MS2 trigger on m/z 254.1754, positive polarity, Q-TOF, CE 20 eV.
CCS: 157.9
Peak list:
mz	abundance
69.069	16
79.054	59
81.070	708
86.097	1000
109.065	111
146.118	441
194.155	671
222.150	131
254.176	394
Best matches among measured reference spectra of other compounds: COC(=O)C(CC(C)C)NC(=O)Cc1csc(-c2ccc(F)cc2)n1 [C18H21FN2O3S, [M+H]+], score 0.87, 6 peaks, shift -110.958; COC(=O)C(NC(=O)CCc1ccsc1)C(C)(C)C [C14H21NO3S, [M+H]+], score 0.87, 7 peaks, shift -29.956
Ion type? [M+H]+
Calc. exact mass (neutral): 253.1678
Q: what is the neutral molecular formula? C14H23NO3
Report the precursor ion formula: C14H24NO3+
Q: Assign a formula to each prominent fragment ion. 222.150 C13H20NO2+, 194.155 C12H20NO+, 146.118 C7H16NO2+, 86.097 C5H12N+, 81.070 C6H9+
Output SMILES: COC(=O)C(NC(=O)C1CC=CCC1)C(C)(C)C
